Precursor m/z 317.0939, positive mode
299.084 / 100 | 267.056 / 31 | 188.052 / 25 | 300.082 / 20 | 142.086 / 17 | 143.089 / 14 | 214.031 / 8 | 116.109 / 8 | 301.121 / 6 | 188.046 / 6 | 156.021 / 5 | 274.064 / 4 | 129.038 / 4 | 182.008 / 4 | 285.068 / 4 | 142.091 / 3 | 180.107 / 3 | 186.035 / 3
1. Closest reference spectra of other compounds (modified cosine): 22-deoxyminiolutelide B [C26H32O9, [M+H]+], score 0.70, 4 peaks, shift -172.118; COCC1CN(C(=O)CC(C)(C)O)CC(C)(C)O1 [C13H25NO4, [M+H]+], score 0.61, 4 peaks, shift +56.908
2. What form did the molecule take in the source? [M+H]+
3. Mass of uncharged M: 316.0871
4. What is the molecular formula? C13H14F2N2O5
5. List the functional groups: ester, amide, alcohol, methoxy, benzene ring, aryl fluoride
6. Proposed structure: COC(=O)c1cc(NC(=O)C(=O)NCC(C)O)c(F)cc1F
7. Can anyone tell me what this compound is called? methyl 2,4-difluoro-5-{[(2-hydroxypropyl)carbamoyl]formamido}benzoate
8. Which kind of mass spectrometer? Bruker timsTOF Pro 2
9. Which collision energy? 20 eV
10. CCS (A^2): 167.1
